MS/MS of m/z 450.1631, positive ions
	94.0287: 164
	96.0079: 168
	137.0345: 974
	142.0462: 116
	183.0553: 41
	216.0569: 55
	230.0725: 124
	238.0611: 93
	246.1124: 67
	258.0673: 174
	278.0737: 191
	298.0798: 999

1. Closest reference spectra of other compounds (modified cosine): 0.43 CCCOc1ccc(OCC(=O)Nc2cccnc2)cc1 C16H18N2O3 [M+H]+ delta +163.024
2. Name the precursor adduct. [M+H]+
3. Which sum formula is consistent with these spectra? C22H22F3N3O4
4. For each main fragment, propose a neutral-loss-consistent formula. 298.0798 C13H11F3N3O2+; 278.0737 C13H10F2N3O2+; 258.0673 C13H9FN3O2+; 246.1124 C14H16NO3+; 238.0611 C13H8N3O2+; 142.0462 C7H6F2N+; 137.0345 C6H5N2O2+; 94.0287 C5H4NO+
5. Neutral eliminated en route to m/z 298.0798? C9H12O2
6. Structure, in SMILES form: FC(F)(F)c1ccccc1NC(=O)C1=C(C)NC(=O)NC1c1ccc(OCCOC)cc1
7. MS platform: Orbitrap ID-X, MSn scans merged into one pseudo-MS2
8. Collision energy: merged NCE 15/20/40/60
